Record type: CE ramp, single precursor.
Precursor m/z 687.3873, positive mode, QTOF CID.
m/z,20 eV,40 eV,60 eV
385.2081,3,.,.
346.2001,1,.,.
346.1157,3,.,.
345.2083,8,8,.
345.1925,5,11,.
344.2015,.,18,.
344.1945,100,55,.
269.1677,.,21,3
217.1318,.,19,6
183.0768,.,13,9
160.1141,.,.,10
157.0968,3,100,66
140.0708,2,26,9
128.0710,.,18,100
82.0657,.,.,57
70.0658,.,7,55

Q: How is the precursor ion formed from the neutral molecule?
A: [2M+H]+
Q: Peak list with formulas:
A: 217.1318 C13H17N2O+; 183.0768 C8H11N2O3+; 160.1141 C11H14N+; 157.0968 C7H13N2O2+; 140.0708 C7H10NO2+; 128.0710 C6H10NO2+; 82.0657 C5H8N+; 70.0658 C4H8N+
Q: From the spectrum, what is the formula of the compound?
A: C19H25N3O3
Q: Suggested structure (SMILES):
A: O=C(NCC1CC(c2ccccc2)C1)N1CCC2(CC1)NC(=O)CO2
Q: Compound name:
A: 3-oxo-N-[(3-phenylcyclobutyl)methyl]-1-oxa-4,8-diazaspiro[4.5]decane-8-carboxamide
